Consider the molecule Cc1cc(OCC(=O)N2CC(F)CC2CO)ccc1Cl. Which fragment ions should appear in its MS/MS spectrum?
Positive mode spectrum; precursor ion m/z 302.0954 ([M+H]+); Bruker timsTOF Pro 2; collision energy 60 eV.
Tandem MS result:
strong (>30%): 89.0388 91.0545 125.0157
medium (5-30%): 68.0498 80.0500 82.0655 88.0561 90.0463 99.0001 100.0560 102.0718 130.0670
weak (<5%): 81.0338 86.0404 101.0632 114.0720
Ion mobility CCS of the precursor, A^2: 170.0
